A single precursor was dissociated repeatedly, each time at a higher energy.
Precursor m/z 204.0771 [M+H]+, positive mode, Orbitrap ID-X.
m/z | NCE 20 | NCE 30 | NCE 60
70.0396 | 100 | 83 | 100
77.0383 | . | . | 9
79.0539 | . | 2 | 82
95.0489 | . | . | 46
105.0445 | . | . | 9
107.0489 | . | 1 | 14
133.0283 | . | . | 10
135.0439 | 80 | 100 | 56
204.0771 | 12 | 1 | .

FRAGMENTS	135.0439 C8H7O2+; 107.0489 C7H7O+; 95.0489 C6H7O+; 79.0539 C6H7+; 70.0396 C2H4N3+
FORMULA	C10H9N3O2
SMILES	O=C(O)c1ccccc1Cn1cncn1
